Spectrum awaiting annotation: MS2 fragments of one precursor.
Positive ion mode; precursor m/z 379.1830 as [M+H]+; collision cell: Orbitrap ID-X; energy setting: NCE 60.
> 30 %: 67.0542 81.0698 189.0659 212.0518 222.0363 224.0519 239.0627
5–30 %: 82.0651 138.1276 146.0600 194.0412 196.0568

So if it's [M+H]+, the molecule itself is 379.1830 - 1.0073 = 378.1757 Da.
Filtering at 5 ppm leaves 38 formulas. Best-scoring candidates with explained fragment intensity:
C20H24F2N2O3 +0.6 ppm, 100%
C13H24F2N8OS -1.2 ppm, 97%
C15H22N8O4 -1.8 ppm, 100%
C15H27F5N2OS -1.9 ppm, 93%
Tie-break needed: C20H24F2N2O3 = C15H22N8O4 on fragment coverage. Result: C20H24F2N2O3 (+0.6 ppm, RDBE 9).
Annotated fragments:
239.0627 C11H9F2N2O2+, loss of C9H16O
224.0519 C11H8F2NO2+, loss of C9H17NO
222.0363 C11H6F2NO2+, loss of C9H19NO
189.0659 C10H9N2O2+, loss of C10H16F2O
138.1276 C9H16N+, loss of C11H9F2NO3
81.0698 C6H9+, loss of C14H16F2N2O3
67.0542 C5H7+, loss of C15H18F2N2O3
Q: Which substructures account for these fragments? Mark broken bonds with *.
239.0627 *NC(=O)c1cnc2cc(OC(F)F)ccc2c1
224.0519 *C(=O)c1cnc2cc(OC(F)F)ccc2c1
222.0363 *C(=O)c1cnc2cc(OC(F)F)ccc2c1
189.0659 *NC(=O)c1cnc2cc(O*)ccc2c1
Answer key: HPGDS inhibitor 2 (C20H24F2N2O3); SMILES C1(C(C)(C)O)CCC(NC(=O)c2cnc3cc(OC(F)F)ccc3c2)CC1
